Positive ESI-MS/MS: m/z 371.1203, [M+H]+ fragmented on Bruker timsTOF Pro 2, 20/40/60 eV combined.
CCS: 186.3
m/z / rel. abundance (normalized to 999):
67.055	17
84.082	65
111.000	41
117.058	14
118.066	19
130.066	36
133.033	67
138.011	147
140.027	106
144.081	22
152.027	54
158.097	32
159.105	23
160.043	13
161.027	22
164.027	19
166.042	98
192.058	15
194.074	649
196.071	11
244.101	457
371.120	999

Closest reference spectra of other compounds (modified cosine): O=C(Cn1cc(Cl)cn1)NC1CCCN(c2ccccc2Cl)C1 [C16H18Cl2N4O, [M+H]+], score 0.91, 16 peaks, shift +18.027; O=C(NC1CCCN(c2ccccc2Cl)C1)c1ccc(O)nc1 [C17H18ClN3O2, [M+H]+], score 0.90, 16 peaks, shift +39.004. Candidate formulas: C10H14F4N8O3 (+1.4 ppm), C15H17ClF2N6O (+2.6 ppm), C17H23ClN2O3S (+3.3 ppm), C9H19ClF4N6O3 (-3.5 ppm), C16H20FN2O5P (+9.8 ppm); 121 CHNOPSFCl formulas within 10 ppm. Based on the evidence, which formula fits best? C17H23ClN2O3S. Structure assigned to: N-[1-(2-chlorophenyl)piperidin-3-yl]-1,1-dioxo-1lambda6-thiane-4-carboxamide. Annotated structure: O=C(NC1CCCN(c2ccccc2Cl)C1)C1CCS(=O)(=O)CC1.
